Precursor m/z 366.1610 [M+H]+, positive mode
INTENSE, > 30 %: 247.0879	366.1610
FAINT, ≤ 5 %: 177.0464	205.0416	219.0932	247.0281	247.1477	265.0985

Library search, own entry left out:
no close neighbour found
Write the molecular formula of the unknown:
C21H20FN3O2
Parent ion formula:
C21H21FN3O2+
Major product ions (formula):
247.0879 C13H12FN2O2+
RDB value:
13
Functional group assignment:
amide, benzene ring, pyrazole, aryl fluoride
Identify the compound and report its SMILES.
CCCOc1cn(-c2ccc(F)cc2)nc1C(=O)N1CCc2ccccc21
MS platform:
Orbitrap ID-X
CE:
NCE 20
